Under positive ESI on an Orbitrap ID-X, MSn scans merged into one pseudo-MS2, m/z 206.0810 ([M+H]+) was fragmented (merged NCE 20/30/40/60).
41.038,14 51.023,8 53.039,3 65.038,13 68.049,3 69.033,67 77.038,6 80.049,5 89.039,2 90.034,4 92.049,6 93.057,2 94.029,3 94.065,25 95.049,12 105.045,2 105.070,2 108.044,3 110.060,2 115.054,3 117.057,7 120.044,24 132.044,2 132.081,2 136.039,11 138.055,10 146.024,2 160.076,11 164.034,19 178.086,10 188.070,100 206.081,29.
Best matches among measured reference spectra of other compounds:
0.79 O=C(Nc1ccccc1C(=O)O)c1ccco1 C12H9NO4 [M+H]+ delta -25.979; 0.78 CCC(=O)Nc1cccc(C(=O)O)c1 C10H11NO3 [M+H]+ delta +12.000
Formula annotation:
C11H11NO3
Top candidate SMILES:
O=C(O)c1cccc(NC(=O)C2CC2)c1
